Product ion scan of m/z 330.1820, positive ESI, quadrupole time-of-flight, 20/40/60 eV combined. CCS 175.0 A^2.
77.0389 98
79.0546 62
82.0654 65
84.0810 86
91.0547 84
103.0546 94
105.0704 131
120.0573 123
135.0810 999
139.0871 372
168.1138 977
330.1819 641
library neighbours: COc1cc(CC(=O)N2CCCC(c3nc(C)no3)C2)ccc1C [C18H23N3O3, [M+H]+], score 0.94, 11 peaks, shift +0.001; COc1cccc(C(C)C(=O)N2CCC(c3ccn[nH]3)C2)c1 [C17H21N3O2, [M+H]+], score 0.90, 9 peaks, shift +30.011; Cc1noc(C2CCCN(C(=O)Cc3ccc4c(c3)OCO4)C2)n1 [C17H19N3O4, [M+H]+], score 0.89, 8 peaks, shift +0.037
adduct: [M+H-H2O]+
candidate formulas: C18H25N3O4 (+2.3 ppm), C17H30ClNO4 (-3.0 ppm), C16H30FN3S2 (-3.5 ppm); 35 CHNOPSFCl formulas within 10 ppm
formula: C18H25N3O4
fragments: 168.1138 C8H14N3O+; 139.0871 C7H11N2O+; 135.0810 C9H11O+; 120.0573 C6H6N3+; 105.0704 C8H9+
groups: amide; urea; benzene ring
smiles: CCOc1ccc(C2(CNC(=O)C3CNC(=O)N3)CCOCC2)cc1
